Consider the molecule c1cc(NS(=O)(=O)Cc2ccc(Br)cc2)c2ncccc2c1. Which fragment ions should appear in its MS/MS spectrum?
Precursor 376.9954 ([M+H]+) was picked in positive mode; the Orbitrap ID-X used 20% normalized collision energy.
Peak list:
> 30 %: [168.9648]
5–30 %: [144.0682, 233.1073, 313.0335]
≤ 5 %: [376.9953]
